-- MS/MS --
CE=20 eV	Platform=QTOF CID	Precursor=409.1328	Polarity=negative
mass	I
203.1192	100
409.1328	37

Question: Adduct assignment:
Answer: [M-H]-
Question: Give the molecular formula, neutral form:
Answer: C21H22N4O3S
Question: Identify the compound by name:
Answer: N1-(4-methoxy-1,3-benzothiazol-2-yl)-N4-phenylpiperidine-1,4-dicarboxamide
Question: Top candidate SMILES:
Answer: COc1cccc2sc(NC(=O)N3CCC(C(=O)Nc4ccccc4)CC3)nc12
